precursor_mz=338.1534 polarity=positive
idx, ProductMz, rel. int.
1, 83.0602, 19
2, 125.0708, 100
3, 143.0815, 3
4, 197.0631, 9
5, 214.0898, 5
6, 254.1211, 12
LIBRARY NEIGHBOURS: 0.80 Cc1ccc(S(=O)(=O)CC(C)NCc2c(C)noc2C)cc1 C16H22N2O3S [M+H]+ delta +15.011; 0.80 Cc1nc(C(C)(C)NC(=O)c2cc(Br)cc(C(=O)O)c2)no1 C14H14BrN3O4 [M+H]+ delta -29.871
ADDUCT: [M+H]+
CANDIDATE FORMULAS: C16H23N3O3S (+0.3 ppm), C9H17F6N7 (+3.4 ppm), C18H24ClNO3 (+4.9 ppm); 24 CHNOPSFCl formulas within 5 ppm
FORMULA: C16H23N3O3S
FRAGMENTS: 254.1211 C13H20NO2S+, 214.0898 C10H16NO2S+, 197.0631 C10H13O2S+, 125.0708 C6H9N2O+, 83.0602 C4H7N2+
SMILES: Cc1nc(C(C)(C)NS(=O)(=O)c2ccc(C(C)(C)C)cc2)no1
INSTRUMENT: Orbitrap ID-X
COLLISION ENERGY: 20% (normalized)
